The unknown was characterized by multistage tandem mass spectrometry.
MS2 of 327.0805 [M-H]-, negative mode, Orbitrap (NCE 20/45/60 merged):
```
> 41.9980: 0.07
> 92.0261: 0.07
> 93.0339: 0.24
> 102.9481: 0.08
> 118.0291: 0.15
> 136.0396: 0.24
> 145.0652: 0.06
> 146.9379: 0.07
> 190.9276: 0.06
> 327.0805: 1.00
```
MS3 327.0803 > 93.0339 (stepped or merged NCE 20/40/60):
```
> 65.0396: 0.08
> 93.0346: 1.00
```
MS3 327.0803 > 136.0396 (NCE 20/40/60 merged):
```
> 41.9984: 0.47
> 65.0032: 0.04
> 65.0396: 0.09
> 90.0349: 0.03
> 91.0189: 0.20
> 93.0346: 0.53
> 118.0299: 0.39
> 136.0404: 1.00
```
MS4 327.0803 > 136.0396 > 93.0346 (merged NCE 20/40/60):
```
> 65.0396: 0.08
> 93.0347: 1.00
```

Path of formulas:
C17H15N2O3S- -(C11H10N2O2S)-> C6H5O-
C17H15N2O3S- -(C10H9NOS)-> C7H6NO2- -(CHNO)-> C6H5O-
{"formula": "C17H16N2O3S", "smiles": "O=C(NN=Cc1cccc(OC2CSC2)c1)c1ccccc1O"}
